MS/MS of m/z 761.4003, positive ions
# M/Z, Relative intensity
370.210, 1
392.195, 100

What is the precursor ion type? [2M+Na]+. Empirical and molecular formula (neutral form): C21H27N3O3. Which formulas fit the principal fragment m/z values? 392.195 C21H27N3NaO3+. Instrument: Bruker timsTOF Pro 2. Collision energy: 40 eV. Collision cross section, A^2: 279.3.
